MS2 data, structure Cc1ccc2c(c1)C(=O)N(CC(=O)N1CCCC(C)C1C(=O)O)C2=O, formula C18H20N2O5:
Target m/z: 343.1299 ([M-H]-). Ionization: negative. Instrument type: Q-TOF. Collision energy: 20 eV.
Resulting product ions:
# high [30-100%]
343.1294, 299.1402, 281.1291, 181.0984, 173.0481
# mid [5-30%]
255.1502, 200.0350, 160.0406, 142.0873
# low [0-5%]
161.0236
Ion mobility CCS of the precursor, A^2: 199.0
